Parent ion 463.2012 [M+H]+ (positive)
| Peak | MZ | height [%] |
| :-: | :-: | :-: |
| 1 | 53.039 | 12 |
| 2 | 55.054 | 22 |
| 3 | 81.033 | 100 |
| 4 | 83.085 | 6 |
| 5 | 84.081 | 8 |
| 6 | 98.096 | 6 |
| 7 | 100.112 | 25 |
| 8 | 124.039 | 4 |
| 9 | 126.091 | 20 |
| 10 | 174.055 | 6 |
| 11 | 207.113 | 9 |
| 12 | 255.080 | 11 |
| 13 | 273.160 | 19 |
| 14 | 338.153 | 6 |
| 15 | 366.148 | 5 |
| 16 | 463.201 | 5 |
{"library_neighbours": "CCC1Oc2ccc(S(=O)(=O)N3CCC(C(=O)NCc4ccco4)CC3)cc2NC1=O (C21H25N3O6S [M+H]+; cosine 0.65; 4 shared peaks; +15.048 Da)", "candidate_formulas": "C22H30N4O5S (+0.5 ppm), C14H34N6O7S2 (+1.9 ppm), C17H37Cl2N4O4P (+2.1 ppm), C26H22N8O (+4.9 ppm); 111 CHNOPSFCl formulas within 5 ppm", "formula": "C22H30N4O5S", "fragments": "126.091 C7H12NO+, 100.112 C6H14N+, 81.033 C5H5O+, 55.054 C4H7+, 53.039 C4H5+", "smiles": "O=C(NCc1ccco1)C1CCCN(S(=O)(=O)c2c[nH]c(C(=O)N3CCCCCC3)c2)C1", "name": "1-{[5-(AZEPANE-1-CARBONYL)-1H-PYRROL-3-YL]SULFONYL}-N-[(FURAN-2-YL)METHYL]PIPERIDINE-3-CARBOXAMIDE", "instrument": "Orbitrap ID-X, MSn scans merged into one pseudo-MS2", "collision_energy": "merged NCE 20/30/40/60"}
